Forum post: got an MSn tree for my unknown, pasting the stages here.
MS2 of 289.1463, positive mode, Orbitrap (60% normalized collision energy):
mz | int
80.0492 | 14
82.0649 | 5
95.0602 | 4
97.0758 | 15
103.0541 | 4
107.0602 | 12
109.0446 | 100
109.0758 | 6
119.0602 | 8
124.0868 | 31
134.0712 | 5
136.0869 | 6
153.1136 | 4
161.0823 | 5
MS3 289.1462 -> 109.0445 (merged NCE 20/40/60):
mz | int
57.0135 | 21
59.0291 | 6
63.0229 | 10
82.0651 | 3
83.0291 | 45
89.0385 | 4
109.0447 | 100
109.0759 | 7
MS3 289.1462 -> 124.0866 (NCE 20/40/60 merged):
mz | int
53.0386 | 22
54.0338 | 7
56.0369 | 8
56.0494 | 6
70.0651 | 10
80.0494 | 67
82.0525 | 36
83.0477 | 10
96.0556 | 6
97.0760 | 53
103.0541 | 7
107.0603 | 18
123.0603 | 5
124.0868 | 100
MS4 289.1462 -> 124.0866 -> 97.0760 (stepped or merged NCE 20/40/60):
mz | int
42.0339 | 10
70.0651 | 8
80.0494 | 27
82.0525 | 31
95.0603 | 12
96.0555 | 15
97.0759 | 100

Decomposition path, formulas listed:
C15H18FN4O+ -(C8H12N4O)-> C7H6F+
C15H18FN4O+ -(C9H8FNO)-> C6H10N3+ -(CHN)-> C5H9N2+
Adduct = [M+H]+
Formula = C15H17FN4O
Smiles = O=C(Cc1cccc(F)c1)Nc1cn[nH]c1C1CCNC1
